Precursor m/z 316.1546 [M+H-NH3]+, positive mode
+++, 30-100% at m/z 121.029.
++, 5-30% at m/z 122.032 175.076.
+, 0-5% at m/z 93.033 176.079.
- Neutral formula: C18H24N2O4
- Main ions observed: 175.076 C11H11O2+; 121.029 C7H5O2+; 93.033 C6H5O+
- Functional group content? amide; methoxy; benzene ring; pyrrolidine
- Best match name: 1-(4-cyclobutoxybenzoyl)-2-(methoxymethyl)pyrrolidine-2-carboxamide
- Structure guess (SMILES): c1(OC2CCC2)ccc(C(=O)N2CCCC2(COC)C(N)=O)cc1
- MS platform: Bruker timsTOF Pro 2
- Energy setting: 40 eV
- CCS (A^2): 177.4
